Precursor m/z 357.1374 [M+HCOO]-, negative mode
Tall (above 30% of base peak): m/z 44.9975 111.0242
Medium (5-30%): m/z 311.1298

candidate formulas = C17H17FN4O (+1.8 ppm), C14H18F2N4O2 (-1.9 ppm), C17H25FS2 (+3.3 ppm); 16 CHNOPSFCl formulas within 5 ppm
formula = C17H17FN4O
fragments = 311.1298 C17H16FN4O-
groups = benzene ring; pyrazole; aryl fluoride
smiles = Fc1ccc(OCCNc2nccn3nc(C4CC4)cc23)cc1
instrument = Orbitrap ID-X
collision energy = NCE 15
